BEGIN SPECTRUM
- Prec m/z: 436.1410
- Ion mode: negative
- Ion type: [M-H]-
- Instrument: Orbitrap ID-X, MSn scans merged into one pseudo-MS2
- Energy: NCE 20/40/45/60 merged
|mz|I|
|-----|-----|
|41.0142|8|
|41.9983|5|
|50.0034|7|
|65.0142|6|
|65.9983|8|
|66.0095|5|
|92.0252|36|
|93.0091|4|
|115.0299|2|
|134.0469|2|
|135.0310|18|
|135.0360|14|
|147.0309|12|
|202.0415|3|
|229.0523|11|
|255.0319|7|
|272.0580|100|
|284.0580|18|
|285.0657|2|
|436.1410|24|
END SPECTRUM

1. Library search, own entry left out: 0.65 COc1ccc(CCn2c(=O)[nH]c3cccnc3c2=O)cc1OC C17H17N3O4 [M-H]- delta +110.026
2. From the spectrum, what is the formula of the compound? C22H20FN5O4
3. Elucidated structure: C(Cc1ccc(OC)c(OC)c1)Nc1ncc2c(=O)n(-c3cccc(F)c3)c(=O)[nH]c2n1
